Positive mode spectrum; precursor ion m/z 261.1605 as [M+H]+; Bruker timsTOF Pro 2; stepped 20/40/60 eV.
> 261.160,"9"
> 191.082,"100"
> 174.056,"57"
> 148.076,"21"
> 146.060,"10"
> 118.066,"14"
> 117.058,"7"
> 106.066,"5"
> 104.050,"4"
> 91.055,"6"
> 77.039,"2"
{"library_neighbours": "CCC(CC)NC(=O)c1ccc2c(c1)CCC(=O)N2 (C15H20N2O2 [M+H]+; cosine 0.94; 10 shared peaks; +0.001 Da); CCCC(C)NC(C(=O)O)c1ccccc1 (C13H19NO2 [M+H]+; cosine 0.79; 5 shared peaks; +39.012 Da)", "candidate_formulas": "C15H20N2O2 (+2.9 ppm), C10H21ClN6 (+6.2 ppm), C8H17FN8O (+8.8 ppm); 8 CHNOPSFCl formulas within 10 ppm", "formula": "C15H20N2O2", "fragments": "191.082 C10H11N2O2+; 174.056 C10H8NO2+; 148.076 C9H10NO+", "diagnostic_ions": "91.055 = benzyl/tropylium; 77.039 = phenyl", "smiles": "CCC(C)(C)NC(=O)c1ccc2c(c1)CCC(=O)N2"}
